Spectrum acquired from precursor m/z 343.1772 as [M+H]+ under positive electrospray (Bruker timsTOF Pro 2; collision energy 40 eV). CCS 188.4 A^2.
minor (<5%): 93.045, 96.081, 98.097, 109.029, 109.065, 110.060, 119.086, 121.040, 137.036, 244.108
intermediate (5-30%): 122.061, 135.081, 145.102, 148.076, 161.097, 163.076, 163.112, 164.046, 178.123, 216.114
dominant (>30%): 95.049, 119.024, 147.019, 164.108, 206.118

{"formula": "C18H22N4O3", "smiles": "Cc1ccc(C2CC(C)CCN2C(=O)Nc2ccc(C(N)=O)nc2)o1"}
